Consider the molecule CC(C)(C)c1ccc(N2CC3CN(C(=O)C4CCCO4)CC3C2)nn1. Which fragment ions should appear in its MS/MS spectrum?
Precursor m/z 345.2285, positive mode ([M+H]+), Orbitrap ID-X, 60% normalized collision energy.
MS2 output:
71.049: 95; 107.049: 6; 116.107: 6; 126.091: 14; 137.107: 8; 202.134: 10; 247.192: 100; 345.228: 31
